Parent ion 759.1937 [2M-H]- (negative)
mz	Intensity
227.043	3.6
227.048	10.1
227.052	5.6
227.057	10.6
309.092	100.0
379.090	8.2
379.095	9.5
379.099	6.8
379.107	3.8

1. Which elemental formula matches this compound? C15H19F3N2O4S
2. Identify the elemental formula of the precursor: C30H37F6N4O8S2-
3. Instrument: Bruker timsTOF Pro 2
4. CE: stepped 20/40/60 eV
5. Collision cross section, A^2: 241.1
